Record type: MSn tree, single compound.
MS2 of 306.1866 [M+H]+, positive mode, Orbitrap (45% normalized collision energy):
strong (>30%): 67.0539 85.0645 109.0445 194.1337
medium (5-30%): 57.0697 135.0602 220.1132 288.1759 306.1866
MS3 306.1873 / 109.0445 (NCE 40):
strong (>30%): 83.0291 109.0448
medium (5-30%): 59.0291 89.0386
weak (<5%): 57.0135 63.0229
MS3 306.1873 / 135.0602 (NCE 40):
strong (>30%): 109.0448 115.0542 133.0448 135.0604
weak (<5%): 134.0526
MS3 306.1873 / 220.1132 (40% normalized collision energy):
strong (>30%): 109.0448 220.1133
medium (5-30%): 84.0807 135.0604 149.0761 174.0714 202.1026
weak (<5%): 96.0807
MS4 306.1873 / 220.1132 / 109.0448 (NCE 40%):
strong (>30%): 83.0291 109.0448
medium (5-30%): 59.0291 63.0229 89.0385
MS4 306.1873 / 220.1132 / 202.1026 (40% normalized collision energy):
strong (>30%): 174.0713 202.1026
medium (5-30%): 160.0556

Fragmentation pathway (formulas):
C18H25FNO2+, minus C11H19NO2 gives C7H6F+
C18H25FNO2+, minus C9H17NO2 gives C9H8F+
C18H25FNO2+, minus C5H10O gives C13H15FNO+, minus C6H9NO gives C7H6F+
C18H25FNO2+, minus C5H10O gives C13H15FNO+, minus H2O gives C13H13FN+
Formula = C18H24FNO2
Smiles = O=C(C1CCOCC1)N1CCCCC(c2ccc(F)cc2)C1
